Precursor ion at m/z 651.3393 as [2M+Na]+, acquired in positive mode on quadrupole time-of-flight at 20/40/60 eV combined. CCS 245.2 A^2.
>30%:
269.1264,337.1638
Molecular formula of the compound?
C17H22N4O2
functional_groups:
amide; benzene ring; pyrazole
In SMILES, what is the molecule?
CC(C)CC(=O)Nc1ccc(NC(=O)CCn2cccn2)cc1
